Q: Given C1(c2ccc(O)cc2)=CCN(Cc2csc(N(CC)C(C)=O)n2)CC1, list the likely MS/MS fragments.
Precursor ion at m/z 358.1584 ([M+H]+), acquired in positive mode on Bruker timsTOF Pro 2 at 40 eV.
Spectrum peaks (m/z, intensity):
below 5%: 100.0216 [C4H6NS+],113.0166 [C4H5N2S+],114.0378. 5-30%: 185.0558. above 30% of base peak: 128.0168,141.0486 [C6H9N2S+],183.0593 [C8H11N2OS+].
